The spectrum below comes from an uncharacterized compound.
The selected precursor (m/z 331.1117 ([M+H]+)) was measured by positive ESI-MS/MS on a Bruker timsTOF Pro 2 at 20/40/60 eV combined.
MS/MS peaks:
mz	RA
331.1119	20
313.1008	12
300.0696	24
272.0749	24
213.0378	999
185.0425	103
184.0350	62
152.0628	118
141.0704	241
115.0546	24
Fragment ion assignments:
213.0378 C13H9OS+; 185.0425 C12H9S+; 184.0350 C12H8S+
Elemental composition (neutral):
C17H18N2O3S
Enter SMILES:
N(CC(O)C(=O)NC)C(=O)c1cc2c(s1)-c1ccccc1CC2
Title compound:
2-hydroxy-N-methyl-3-({4H,5H-naphtho[1,2-b]thiophen-2-yl}formamido)propanamide
